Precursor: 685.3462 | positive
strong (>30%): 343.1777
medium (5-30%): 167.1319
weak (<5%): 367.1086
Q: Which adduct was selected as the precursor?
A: [2M+H]+
Q: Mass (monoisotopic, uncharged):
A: 342.1692
Q: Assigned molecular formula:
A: C18H22N4O3
Q: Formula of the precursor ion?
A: C36H45N8O6+
Q: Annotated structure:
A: Cn1cnnc1C1CCN(C(=O)Cc2ccc3c(c2)OCCO3)CC1
Q: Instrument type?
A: Bruker timsTOF Pro 2
Q: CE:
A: 20/40/60 eV combined
Q: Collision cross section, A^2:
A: 249.8
